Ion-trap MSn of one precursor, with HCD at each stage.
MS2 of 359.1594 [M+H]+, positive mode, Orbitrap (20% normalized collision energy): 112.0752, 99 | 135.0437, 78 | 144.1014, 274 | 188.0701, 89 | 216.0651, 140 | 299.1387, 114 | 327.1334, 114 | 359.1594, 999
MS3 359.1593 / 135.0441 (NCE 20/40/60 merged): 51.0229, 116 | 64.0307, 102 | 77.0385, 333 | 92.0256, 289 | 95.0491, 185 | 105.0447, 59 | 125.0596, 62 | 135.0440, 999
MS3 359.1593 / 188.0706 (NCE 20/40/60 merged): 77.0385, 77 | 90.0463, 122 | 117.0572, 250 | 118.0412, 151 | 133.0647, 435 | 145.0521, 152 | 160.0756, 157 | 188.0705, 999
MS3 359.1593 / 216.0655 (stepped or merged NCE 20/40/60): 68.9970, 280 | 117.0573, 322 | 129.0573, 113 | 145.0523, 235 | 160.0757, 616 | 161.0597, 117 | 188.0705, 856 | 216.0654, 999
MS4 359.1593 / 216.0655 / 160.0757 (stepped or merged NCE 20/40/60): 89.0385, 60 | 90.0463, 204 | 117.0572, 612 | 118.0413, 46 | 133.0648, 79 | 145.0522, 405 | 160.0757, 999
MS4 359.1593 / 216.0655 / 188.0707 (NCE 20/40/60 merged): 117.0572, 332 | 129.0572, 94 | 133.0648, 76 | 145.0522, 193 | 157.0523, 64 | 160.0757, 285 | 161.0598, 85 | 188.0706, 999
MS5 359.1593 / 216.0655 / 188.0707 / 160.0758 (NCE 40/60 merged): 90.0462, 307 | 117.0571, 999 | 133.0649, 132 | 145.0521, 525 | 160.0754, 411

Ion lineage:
C19H23N2O5+, minus C11H16N2O3 gives C8H7O2+
C19H23N2O5+, minus C8H13NO3 gives C11H10NO2+
C19H23N2O5+, minus C7H13NO2 gives C12H10NO3+, minus C2O2 gives C10H10NO+
C19H23N2O5+, minus C7H13NO2 gives C12H10NO3+, minus CO gives C11H10NO2+, minus CO gives C10H10NO+
1. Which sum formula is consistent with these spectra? C19H22N2O5
2. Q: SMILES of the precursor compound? COC(=O)C1CCN(C(=O)Cc2cc(-c3ccc(OC)cc3)on2)CC1
3. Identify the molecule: Methyl 1-(2-(5-(4-methoxyphenyl)isoxazol-3-yl)acetyl)piperidine-4-carboxylate
